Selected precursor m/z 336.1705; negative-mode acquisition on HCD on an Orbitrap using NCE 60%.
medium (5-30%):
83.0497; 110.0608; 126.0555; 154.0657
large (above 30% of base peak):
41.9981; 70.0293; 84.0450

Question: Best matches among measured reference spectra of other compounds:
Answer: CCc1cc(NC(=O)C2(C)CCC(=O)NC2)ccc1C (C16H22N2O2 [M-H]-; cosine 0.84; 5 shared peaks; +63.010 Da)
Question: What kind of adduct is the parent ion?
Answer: [M-H]-
Question: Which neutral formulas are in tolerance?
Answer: C13H28FN5S2 (+2.3 ppm), C13H28N3O5P (+3.3 ppm), C20H23N3O2 (-3.7 ppm), C11H25FN7O2P (-4.0 ppm), C12H24FN5O5 (+4.8 ppm); 17 CHNOPSFCl formulas within 5 ppm
Question: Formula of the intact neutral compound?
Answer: C20H23N3O2
Question: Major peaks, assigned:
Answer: 154.0657 C11H8N-; 126.0555 C6H8NO2-; 110.0608 C6H8NO-; 84.0450 C4H6NO-; 83.0497 C5H7O-; 70.0293 C3H4NO-; 41.9981 CNO-
Question: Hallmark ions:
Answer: 41.9981 = cyanate
Question: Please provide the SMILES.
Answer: O=C(NC(C)c1ccc(-c2cccnc2)cc1)C1(C)CCC(=O)NC1
Question: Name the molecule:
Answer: 3-methyl-6-oxo-N-{1-[4-(pyridin-3-yl)phenyl]ethyl}piperidine-3-carboxamide
